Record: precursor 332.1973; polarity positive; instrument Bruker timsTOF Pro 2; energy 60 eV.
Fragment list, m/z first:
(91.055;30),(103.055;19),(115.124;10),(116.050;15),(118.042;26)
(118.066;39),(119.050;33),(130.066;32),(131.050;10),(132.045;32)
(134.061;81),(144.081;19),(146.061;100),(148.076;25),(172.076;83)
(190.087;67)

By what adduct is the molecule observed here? [M+H]+. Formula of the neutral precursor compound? C18H25N3O3. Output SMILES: CN1CCCN(C(=O)C(C)(O)CN2Cc3ccccc3C2=O)CC1.
